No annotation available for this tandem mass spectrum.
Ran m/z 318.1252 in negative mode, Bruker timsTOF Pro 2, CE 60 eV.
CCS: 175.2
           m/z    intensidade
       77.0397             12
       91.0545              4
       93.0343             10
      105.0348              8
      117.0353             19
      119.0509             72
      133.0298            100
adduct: [M-H]-
formula: C19H17N3O2
smiles: C1(C(=O)Nc2c(C)cnn2-c2ccccc2)COc2ccccc21
name: N-(4-methyl-1-phenyl-1H-pyrazol-5-yl)-2,3-dihydro-1-benzofuran-3-carboxamide
